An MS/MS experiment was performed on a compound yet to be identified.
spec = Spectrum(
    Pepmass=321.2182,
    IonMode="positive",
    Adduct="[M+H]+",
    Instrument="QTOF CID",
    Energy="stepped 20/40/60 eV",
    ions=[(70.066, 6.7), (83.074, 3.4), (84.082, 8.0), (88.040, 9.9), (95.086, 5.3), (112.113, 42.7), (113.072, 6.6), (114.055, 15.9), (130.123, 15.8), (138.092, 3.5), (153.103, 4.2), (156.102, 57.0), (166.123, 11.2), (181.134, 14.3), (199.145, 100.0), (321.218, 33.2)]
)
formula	C18H28N2O3
smiles	Cc1cc(C)cc(OCCNC(=O)N2CCCC(C(C)O)C2)c1
name	N-[2-(3,5-dimethylphenoxy)ethyl]-3-(1-hydroxyethyl)piperidine-1-carboxamide
